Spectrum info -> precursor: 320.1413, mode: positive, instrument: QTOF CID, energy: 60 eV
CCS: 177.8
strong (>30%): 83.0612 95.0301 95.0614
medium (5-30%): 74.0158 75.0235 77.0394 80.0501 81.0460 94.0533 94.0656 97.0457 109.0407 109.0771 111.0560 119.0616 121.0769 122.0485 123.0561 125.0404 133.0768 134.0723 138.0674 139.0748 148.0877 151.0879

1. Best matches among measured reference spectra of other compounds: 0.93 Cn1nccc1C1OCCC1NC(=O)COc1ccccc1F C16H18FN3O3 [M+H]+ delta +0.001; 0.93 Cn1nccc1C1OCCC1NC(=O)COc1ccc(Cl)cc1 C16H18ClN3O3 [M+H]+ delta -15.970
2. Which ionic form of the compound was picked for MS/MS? [M+H]+
3. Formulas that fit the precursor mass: C10H24Cl2FN5O (-0.5 ppm), C16H18FN3O3 (+2.5 ppm), C9H15F2N9O2 (+7.4 ppm), C9H23F2N5OS2 (+8.8 ppm), C10H23ClFN3O5 (+9.4 ppm); 44 CHNOPSFCl formulas within 10 ppm
4. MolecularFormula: C16H18FN3O3
5. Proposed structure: c1cnn(C)c1C1OCCC1NC(=O)COc1ccc(F)cc1
